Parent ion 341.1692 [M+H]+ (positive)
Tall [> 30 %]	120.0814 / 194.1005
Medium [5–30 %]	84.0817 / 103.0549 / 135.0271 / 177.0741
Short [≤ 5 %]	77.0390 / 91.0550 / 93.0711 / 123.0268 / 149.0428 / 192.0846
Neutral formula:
C20H24N2OS
Assign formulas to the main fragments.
194.1005 C11H16NS+; 177.0741 C11H13S+; 120.0814 C8H10N+; 103.0549 C8H7+; 84.0817 C5H10N+
List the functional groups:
amide; primary amine; thioether; benzene ring; pyrrolidine
What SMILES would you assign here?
NC(Cc1ccccc1)C(=O)N1CCC(CSc2ccccc2)C1
Instrument:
Bruker timsTOF Pro 2
Collision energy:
40 eV
CCS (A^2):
176.3
